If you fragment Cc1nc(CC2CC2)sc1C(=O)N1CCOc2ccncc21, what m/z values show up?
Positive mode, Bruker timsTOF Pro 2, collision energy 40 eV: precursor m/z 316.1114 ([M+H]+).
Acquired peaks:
70.996 37
108.081 136
109.053 59 C6H7NO+
111.027 29
119.073 28
126.001 64 C5H4NOS+
135.056 118 C7H7N2O+
136.063 74 C7H8N2O+
137.071 240 C7H9N2O+
139.009 22 C6H5NOS+
152.053 692 C8H10NS+
180.048 999 C9H10NOS+
316.112 92 C16H18N3O2S+
Collision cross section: 179.0
